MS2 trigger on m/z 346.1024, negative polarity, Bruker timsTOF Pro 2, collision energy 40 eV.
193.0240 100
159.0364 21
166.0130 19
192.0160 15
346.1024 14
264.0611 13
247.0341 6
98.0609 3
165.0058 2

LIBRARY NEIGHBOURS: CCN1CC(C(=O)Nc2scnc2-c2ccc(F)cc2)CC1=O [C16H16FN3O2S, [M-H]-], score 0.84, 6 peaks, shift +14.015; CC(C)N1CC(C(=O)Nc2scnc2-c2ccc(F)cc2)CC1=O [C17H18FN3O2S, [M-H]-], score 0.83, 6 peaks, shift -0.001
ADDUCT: [M-H]-
NEUTRAL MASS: 347.1104
CANDIDATE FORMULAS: C17H18FN3O2S (-2.0 ppm), C22H15F2NO (-7.2 ppm), C13H24Cl2FNO4 (+8.7 ppm); 79 CHNOPSFCl formulas within 10 ppm
FORMULA: C17H18FN3O2S
FRAGMENTS: 264.0611 C12H11FN3OS-, 193.0240 C9H6FN2S-, 192.0160 C9H5FN2S-
RDBE: 10
SMILES: CC1CC1C(=O)NCCC(=O)Nc1scnc1-c1ccc(F)cc1
